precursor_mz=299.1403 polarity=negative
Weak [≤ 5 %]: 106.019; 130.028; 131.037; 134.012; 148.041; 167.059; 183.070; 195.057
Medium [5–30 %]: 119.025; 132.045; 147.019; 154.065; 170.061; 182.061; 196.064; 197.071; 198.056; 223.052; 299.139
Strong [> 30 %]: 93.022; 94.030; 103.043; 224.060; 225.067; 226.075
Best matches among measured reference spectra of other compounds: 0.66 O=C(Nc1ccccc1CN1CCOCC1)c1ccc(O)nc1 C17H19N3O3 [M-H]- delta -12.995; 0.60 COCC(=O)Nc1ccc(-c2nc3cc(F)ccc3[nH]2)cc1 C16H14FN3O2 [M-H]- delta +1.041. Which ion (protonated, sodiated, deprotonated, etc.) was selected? [M-H]-. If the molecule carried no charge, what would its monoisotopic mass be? 300.1474. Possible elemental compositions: C17H20N2O3 (+0.6 ppm), C15H22F2N2S (+1.3 ppm), C11H21N6O2P (+4.1 ppm), C17H23ClF2 (+6.5 ppm); 33 CHNOPSFCl formulas within 10 ppm. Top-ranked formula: C17H20N2O3. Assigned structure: C(=O)(Nc1ccc(COC(C)(C)C)cc1)c1cc[nH]c(=O)c1. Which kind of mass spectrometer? Bruker timsTOF Pro 2. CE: 40 eV. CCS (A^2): 183.3.
